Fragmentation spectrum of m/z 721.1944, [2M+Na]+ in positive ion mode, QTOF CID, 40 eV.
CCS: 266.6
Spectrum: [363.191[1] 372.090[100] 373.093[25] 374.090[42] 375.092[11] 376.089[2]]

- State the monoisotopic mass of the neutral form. 349.1016
- Formula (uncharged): C17H20ClN3OS
